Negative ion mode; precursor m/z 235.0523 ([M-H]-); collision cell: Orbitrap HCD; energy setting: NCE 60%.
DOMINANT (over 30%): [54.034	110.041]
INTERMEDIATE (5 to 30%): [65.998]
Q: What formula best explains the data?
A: C11H9FN2O3
Q: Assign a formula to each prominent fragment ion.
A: 65.998 C3NO-
Q: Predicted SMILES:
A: O=C(O)Cc1cc(=O)n(-c2ccc(F)cc2)[nH]1
Q: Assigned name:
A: 2-[1-(4-fluorophenyl)-5-oxo-2,5-dihydro-1H-pyrazol-3-yl]acetic acid
